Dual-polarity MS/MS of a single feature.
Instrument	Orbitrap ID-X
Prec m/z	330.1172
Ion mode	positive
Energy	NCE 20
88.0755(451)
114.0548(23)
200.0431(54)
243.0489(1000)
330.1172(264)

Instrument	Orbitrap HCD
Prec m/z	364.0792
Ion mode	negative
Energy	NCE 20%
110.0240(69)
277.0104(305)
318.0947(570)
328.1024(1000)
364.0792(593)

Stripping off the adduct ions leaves 329.1099 from 330.1172 as [M+H]+, 329.1098 from 364.0792 as [M+Cl]-.
Q: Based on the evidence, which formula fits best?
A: C13H14F3N5O2
Q: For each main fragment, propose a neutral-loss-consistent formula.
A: from the [M+H]+ precursor, 243.0489 C9H6F3N4O+; 200.0431 C8H5F3N3+; 88.0755 C4H10NO+
Q: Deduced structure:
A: O=C(NCc1nnc2cc(C(F)(F)F)ccn12)N1CCOCC1
